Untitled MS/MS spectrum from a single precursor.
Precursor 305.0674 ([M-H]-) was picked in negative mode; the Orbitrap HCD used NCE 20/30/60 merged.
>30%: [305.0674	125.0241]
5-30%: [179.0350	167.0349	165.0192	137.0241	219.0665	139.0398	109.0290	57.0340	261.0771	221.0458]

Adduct [M-H]- -> M = 305.0674 + 1.0073 = 306.0747 Da
Formula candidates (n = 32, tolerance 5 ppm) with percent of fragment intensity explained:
C12H15FO8 -1.4 ppm, 100%
C15H14O7 +2.4 ppm, 100%
C13H16F2O4S +3.1 ppm, 100%
Fragment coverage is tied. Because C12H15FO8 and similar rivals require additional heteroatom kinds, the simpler C15H14O7 is chosen (+2.4 ppm; RDBE 9).
Assigned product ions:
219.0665 C12H11O4-, loss of C3H2O3
179.0350 C9H7O4-, loss of C6H6O3
167.0349 C8H7O4-, loss of C7H6O3
165.0192 C8H5O4-, loss of C7H8O3
139.0398 C7H7O3-, loss of C8H6O4
137.0241 C7H5O3-, loss of C8H8O4
125.0241 C6H5O3-, loss of C9H8O4
Substructures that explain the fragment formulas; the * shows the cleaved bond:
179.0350 *C1Oc2cc(O)cc(O)c2CC1O
125.0241 *c1cc(O)c(O)c(O)c1
NP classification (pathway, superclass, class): Shikimates and Phenylpropanoids; Flavonoids; Flavan-3-ols
Best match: (+)-Gallocatechin (C15H14O7), SMILES c1c(C2Oc3cc(O)cc(O)c3CC2O)cc(O)c(O)c1O
Some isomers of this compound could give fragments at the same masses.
